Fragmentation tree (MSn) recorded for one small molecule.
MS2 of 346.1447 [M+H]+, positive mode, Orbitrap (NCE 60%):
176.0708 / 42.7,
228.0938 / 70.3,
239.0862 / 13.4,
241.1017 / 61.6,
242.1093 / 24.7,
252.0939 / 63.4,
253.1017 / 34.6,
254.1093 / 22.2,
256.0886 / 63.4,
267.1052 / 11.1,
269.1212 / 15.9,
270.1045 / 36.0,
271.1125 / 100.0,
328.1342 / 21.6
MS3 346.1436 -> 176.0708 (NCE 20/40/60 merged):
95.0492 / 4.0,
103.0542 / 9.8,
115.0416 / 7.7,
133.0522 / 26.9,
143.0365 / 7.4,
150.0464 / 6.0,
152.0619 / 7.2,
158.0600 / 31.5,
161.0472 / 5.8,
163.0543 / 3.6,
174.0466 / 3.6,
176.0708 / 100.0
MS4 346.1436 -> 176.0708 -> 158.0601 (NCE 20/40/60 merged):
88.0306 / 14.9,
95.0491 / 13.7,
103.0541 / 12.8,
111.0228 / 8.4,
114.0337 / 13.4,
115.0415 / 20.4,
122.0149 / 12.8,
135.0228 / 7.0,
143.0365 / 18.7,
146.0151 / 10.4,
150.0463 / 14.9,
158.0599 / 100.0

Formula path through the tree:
C22H20NO3+ -(C12H10O)-> C10H10NO2+ -(H2O)-> C10H8NO+
{"formula": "C22H19NO3", "smiles": "ONC(=O)C=Cc1ccc(OC)cc1-c1ccc(-c2ccccc2)cc1", "name": "HDAC8-IN-1"}
